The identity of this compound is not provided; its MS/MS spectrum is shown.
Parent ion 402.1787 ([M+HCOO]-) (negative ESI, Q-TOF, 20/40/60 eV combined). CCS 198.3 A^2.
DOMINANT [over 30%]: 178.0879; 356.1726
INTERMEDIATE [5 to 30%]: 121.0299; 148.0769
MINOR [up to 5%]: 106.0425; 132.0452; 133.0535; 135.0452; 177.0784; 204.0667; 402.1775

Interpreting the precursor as [M+HCOO]- gives M = 402.1787 - 44.9982, i.e. 357.1805 Da.
Mass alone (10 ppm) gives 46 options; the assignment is C18H23N5O3, error +1.1 ppm, RDBE 10.
Assigned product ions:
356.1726 C18H22N5O3-, loss of formic acid from the adduct (CH2O2)
178.0879 C10H12NO2-, loss of C9H12N4O3
148.0769 C9H10NO-, loss of C10H14N4O4
135.0452 C8H7O2-, loss of C11H17N5O3
121.0299 C7H5O2-, loss of C12H19N5O3
Possible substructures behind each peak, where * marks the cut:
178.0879 *N1CCOC(c2cccc(O)c2)C1
121.0299 *OC(*)c1cccc(O)c1
Record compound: 2-(3-hydroxyphenyl)-N-{2-methyl-5H,6H,7H,8H-[1,2,4]triazolo[1,5-a]pyridin-6-yl}morpholine-4-carboxamide [C18H23N5O3] Cc1nc2n(n1)CC(NC(=O)N1CCOC(c3cccc(O)c3)C1)CC2
